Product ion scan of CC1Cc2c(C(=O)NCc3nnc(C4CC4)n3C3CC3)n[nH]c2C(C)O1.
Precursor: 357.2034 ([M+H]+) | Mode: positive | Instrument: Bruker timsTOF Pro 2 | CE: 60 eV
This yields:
<pre>
135.056 100 C7H7N2O+;
179.082 39 C9H11N2O2+;
162.104 17 C9H12N3+;
150.103 10 C8H12N3+;
93.045 9 C5H5N2+;
122.072 8 C6H8N3+;
77.039 8;
94.066 7;
134.072 7 C7H8N3+;
110.072 6 C5H8N3+;
160.087 4 C9H10N3+;
80.050 4;
119.061 4 C7H7N2+;
147.080 4;
121.064 4;
179.130 4 C9H15N4+;
121.076 3 C7H9N2+;
124.087 3 C6H10N3+;
161.095 3
</pre>
